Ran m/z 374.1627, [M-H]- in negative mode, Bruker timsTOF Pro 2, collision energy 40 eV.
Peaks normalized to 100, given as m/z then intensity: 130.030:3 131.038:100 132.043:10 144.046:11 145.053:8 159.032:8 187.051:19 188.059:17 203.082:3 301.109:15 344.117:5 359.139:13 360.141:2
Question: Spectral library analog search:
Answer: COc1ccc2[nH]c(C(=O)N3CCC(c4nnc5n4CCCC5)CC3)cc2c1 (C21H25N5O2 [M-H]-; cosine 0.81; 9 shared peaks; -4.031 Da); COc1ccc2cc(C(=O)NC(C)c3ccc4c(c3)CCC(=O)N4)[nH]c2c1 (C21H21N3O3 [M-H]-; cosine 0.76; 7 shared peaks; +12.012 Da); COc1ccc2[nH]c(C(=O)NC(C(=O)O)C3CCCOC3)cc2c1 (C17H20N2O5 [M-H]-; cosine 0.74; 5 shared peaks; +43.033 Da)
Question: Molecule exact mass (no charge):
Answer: 375.1695
Question: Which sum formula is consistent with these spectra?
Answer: C21H21N5O2
Question: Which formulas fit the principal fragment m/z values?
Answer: 359.139 C20H17N5O2-, 344.117 C19H14N5O2-, 187.051 C10H7N2O2-, 144.046 C9H6NO-, 130.030 C8H4NO-
Question: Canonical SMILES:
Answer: c1cc(C(C)N(C)C(=O)c2cc3ccc(OC)cc3[nH]2)ccc1-n1cncn1
Question: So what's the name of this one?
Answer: 6-methoxy-N-methyl-N-{1-[4-(1H-1,2,4-triazol-1-yl)phenyl]ethyl}-1H-indole-2-carboxamide
